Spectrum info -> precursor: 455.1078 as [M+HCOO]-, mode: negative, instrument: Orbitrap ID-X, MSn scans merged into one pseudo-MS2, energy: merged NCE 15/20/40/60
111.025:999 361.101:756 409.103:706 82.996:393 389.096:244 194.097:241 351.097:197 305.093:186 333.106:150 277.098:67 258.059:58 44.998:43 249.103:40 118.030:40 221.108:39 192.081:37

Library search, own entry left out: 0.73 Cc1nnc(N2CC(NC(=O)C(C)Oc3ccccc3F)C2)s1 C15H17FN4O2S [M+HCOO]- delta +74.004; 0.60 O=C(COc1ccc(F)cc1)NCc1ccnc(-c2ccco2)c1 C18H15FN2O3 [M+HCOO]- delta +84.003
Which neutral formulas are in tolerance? C12H17F3N8O3S (-0.1 ppm), C20H21F3N2S2 (-0.6 ppm), C22H19FN2O3S (-1.1 ppm); 105 CHNOPSFCl formulas within 5 ppm
Formula: C22H19FN2O3S
Assign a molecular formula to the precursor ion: C23H20FN2O5S-
Resolved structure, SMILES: C1CN(C(=O)c2cccs2)Cc2cc(NC(=O)COc3ccccc3F)ccc21
